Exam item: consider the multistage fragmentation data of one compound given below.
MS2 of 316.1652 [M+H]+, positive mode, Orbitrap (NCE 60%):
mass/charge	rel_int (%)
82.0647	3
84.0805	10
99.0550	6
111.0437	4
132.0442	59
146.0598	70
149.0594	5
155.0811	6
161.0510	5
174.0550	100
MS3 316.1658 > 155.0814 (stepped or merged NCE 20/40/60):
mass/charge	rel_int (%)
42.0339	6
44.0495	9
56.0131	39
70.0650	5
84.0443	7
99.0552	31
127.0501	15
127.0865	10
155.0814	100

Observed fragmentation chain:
C17H22N3O3+ -(C10H11NO)-> C7H11N2O2+
Elemental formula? C17H21N3O3
What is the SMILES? CNC(=O)C1CCCCN1C(=O)CCc1nc2ccccc2o1
